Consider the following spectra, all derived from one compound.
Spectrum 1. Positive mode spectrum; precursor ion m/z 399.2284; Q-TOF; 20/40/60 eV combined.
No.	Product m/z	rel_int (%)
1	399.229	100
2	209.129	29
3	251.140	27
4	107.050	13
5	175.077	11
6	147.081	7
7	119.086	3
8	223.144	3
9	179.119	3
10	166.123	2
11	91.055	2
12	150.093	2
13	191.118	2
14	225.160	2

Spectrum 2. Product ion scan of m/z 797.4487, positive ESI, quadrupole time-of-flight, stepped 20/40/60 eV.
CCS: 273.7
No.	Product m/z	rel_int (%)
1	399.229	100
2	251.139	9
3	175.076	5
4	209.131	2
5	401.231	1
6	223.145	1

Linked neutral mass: 398.2211 from 399.2284 as [M+H]+; 398.2207 from 797.4487 as [2M+H]+
Question: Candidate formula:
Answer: C23H30N2O4
Question: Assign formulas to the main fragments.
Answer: from the [2M+H]+ precursor, 399.229 C23H31N2O4+; 251.139 C13H19N2O3+; 175.076 C11H11O2+
Question: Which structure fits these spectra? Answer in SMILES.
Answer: CC(=O)N1CC2(CCN(C(=O)C3(Cc4ccc(O)cc4)CC3)CC2)C2COCC21
